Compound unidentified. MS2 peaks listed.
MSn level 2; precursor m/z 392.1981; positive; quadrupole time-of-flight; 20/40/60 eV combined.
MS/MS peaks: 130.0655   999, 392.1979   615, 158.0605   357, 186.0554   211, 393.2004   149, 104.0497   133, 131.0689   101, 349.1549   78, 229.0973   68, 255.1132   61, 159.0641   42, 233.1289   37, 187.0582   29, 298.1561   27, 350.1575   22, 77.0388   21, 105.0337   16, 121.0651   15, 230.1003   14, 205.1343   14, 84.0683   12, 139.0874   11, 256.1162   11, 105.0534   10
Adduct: [M+H]+
Formula: C23H25N3O3
Name: 1-(4-methyl-2-phenyl-1,3-oxazole-5-carbonyl)-4-(2-phenoxyethyl)piperazine
Smiles: N1(CCOc2ccccc2)CCN(C(=O)c2oc(-c3ccccc3)nc2C)CC1
